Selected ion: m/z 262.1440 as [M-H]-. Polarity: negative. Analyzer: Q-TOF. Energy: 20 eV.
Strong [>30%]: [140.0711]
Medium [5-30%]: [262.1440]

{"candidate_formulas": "C9H22N5O2P (+0.6 ppm), C13H23F2NS (-2.5 ppm), C15H21NO3 (-3.3 ppm), C11H25N3S2 (+8.7 ppm); 10 CHNOPSFCl formulas within 10 ppm", "formula": "C15H21NO3", "smiles": "O=C(O)C1CC2CCC1N2C(=O)CC1=CCCCC1"}
